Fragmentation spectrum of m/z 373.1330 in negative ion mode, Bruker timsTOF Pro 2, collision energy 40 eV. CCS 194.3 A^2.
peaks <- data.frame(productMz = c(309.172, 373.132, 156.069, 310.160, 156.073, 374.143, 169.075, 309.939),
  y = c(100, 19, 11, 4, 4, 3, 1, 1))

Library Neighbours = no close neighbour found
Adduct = [M-H]-
Candidate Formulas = C10H26N6O5S2 (-0.9 ppm), C11H19FN10O2S (+1.5 ppm), C18H22N4O3S (-2.6 ppm), C16H21F3N4OS (+3.9 ppm); 107 CHNOPSFCl formulas within 10 ppm
Formula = C18H22N4O3S
Smiles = NS(=O)(=O)c1cccc2c(C(=O)N3CCN(CC4CC4)CC3)nccc12
